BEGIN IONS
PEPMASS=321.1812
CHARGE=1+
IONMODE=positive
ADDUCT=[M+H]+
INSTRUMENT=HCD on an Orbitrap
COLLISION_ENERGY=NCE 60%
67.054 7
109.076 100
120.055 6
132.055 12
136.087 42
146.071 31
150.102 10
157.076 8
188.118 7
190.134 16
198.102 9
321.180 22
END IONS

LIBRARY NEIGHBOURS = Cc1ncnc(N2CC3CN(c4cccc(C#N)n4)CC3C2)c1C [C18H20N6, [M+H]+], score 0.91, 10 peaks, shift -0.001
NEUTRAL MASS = 320.1749
CANDIDATE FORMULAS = C10H21F5N6 (-2.7 ppm), C18H20N6 (-3.2 ppm), C11H25N6O3P (+4.2 ppm); 12 CHNOPSFCl formulas within 5 ppm
FORMULA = C18H20N6
FRAGMENTS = 198.102 C12H12N3+; 188.118 C11H14N3+; 157.076 C10H9N2+; 150.102 C8H12N3+; 146.071 C8H8N3+; 136.087 C7H10N3+; 132.055 C7H6N3+; 120.055 C6H6N3+
GROUPS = benzene ring
SMILES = Cc1ccc(N2CC(N(C)c3nc4ccccc4nc3C)C2)nn1
